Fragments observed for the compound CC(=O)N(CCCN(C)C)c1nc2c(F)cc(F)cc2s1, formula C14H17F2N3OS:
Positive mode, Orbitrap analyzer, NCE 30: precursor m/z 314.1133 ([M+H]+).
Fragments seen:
314.1127 (0.08) (C14H18F2N3OS+), 272.1026 (0.17) (C12H16F2N3S+), 269.0553 (0.64) (C12H11F2N2OS+), 227.0448 (1.00) (C10H9F2N2S+), 199.0135 (0.13) (C8H5F2N2S+), 86.0962 (0.02) (C5H12N+)
